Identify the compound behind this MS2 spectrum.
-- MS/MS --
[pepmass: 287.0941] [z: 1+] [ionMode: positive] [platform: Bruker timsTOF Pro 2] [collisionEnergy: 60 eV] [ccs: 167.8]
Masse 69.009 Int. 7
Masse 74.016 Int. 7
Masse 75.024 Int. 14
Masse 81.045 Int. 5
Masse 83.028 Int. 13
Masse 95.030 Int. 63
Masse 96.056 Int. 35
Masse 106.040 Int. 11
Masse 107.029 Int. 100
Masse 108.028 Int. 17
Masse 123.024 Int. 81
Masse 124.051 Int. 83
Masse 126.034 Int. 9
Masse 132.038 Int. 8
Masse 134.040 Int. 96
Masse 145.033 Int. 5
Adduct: [M+H]+
Formula: C14H11FN4O2
Smiles: Cc1cc(NC(=O)c2cc(-c3ccccc3F)on2)[nH]n1
